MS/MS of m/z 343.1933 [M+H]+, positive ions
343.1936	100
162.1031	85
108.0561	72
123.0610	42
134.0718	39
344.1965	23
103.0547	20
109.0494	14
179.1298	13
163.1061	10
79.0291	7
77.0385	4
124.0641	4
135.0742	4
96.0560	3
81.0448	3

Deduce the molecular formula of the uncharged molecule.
C19H23FN4O
Note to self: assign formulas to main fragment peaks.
162.1031 C9H12N3+, 134.0718 C7H8N3+, 123.0610 C8H8F+, 108.0561 C5H6N3+, 103.0547 C8H7+, 79.0291 C4H3N2+, 77.0385 C6H5+
Count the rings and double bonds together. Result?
10
Contained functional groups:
amide, benzene ring, piperidine, pyrimidine, aryl fluoride
Which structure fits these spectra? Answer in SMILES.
CC(CC(=O)NC1CCN(c2ncccn2)CC1)c1cccc(F)c1
Instrument:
Bruker timsTOF Pro 2
Energy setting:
20/40/60 eV combined
CCS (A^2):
172.0
